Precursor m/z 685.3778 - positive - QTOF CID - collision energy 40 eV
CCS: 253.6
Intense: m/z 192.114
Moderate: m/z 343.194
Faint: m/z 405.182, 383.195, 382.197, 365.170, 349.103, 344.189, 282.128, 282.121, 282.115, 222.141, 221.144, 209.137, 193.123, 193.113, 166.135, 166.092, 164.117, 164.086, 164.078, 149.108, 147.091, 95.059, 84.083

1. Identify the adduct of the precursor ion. [2M+H]+
2. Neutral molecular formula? C19H23FN4O
3. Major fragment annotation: 193.113 C11H14FN2+
4. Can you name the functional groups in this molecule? urea, benzene ring, piperidine, pyrazole, aryl fluoride
5. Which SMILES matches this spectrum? Cc1n[nH]cc1C1CCN(C(=O)NC2CC2c2cccc(F)c2)CC1
